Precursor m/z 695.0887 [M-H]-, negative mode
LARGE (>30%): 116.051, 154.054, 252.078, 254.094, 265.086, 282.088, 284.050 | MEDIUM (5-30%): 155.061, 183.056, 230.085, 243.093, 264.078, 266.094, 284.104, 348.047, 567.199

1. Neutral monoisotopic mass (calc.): 696.0953
2. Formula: C30H28N6O6S4
3. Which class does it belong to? Indoles and derivatives
4. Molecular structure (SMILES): C1(=O)N(C)C2(CO)SSC13CC1(C45CC67SSC(CO)(C(=O)N6C4Nc4ccccc45)N(C)C7=O)c4ccccc4NC1N3C2=O
5. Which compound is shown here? Chaetocin
6. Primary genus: Chaetomium
7. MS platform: Orbitrap ID-X, MSn scans merged into one pseudo-MS2
8. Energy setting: merged NCE 15/20/40/60
